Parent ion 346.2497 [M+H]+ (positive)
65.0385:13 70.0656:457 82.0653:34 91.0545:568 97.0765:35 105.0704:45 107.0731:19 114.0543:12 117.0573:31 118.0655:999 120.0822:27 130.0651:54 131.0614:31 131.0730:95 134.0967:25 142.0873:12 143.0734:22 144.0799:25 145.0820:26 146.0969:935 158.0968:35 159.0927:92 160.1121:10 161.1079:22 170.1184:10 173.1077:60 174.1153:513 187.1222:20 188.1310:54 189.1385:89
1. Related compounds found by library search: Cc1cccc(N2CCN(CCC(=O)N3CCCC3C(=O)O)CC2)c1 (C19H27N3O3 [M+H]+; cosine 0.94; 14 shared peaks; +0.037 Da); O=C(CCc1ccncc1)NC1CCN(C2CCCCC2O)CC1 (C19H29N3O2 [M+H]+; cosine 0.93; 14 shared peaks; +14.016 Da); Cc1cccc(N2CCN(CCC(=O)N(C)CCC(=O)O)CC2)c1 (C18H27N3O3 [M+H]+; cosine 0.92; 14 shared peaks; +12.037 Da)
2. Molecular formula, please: C20H31N3O2
3. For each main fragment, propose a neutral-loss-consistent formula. 189.1385 C12H17N2+; 174.1153 C11H14N2+; 159.0927 C10H11N2+; 146.0969 C10H12N+; 131.0730 C9H9N+; 118.0655 C8H8N+; 91.0545 C7H7+; 70.0656 C4H8N+
4. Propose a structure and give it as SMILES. COC1CCN(C(=O)CCN2CCN(c3cccc(C)c3)CC2)CC1
5. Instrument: Bruker timsTOF Pro 2
6. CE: 60 eV
7. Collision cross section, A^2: 196.1
